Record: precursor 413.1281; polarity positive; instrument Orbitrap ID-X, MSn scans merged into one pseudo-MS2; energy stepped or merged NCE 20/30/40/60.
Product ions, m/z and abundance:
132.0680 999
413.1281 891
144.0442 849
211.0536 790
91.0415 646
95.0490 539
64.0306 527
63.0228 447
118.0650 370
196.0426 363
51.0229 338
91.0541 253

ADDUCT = [M+H]+
FORMULA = C20H20N4O4S
FRAGMENTS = 211.0536 C9H11N2O2S+, 196.0426 C9H10NO2S+, 144.0442 C9H6NO+, 132.0680 C8H8N2+, 118.0650 C8H8N+, 91.0415 C6H5N+
GROUPS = amide; aniline nitrogen; sulfonamide; benzene ring
SMILES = CC(=NNC(=O)c1c(-c2ccccc2)noc1C)c1ccc(NS(C)(=O)=O)cc1
